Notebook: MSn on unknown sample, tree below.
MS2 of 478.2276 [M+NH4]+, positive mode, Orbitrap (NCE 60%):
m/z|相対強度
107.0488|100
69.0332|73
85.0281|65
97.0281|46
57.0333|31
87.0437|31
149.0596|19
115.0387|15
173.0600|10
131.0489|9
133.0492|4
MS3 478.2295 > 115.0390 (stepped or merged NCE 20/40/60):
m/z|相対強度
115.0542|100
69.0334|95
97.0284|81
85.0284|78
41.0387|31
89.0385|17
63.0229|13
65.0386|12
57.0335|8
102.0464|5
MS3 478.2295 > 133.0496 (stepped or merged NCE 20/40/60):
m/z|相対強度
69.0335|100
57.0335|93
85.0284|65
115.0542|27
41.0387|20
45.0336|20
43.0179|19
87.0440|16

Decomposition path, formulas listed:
C21H36NO11+ -(C16H29NO8)-> C5H7O3+
C21H36NO11+ -(C16H27NO7)-> C5H9O4+
{"formula": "C21H32O11", "class": "Fatty Acyls / Fatty acyl glycosides", "smiles": "CC(CCc1ccc(O)cc1)OC1OC(COC2OCC(O)(CO)C2O)C(O)C(O)C1O", "reported_from": "Parthenocissus tricuspidata, Betula pubescens and 4 more"}
